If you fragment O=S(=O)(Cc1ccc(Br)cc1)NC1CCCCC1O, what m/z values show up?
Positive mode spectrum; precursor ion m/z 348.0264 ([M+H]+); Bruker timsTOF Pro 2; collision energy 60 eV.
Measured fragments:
168.9650=100 (C7H6Br+) / 90.0461=40 (C7H6+) / 89.0384=21 (C7H5+) / 169.9547=5
CCS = 178.4
